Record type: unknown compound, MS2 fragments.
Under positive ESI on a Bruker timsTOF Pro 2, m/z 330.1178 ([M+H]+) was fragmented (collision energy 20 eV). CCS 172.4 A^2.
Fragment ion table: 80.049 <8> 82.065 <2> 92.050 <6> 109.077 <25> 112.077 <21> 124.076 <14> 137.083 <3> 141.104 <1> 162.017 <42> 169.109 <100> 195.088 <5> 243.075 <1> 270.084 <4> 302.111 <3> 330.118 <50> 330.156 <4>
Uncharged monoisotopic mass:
329.1100
Which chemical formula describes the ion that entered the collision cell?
C13H15F3N5O2+
What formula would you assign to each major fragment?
195.088 C8H11N4O2+; 162.017 C6H3F3NO+; 112.077 C6H10NO+; 92.050 C6H6N+; 80.049 C5H6N+
Determine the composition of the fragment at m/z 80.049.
C5H6N+
What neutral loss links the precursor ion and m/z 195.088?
C5H4F3N
Formula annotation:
C13H14F3N5O2
Ring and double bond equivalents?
8
Detected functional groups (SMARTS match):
amide; methoxy; pyrrolidine; trifluoromethyl
SMILES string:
N1(C(=O)c2c[nH]c(C(F)(F)F)c2)CC(OC)C(c2c[nH]nn2)C1
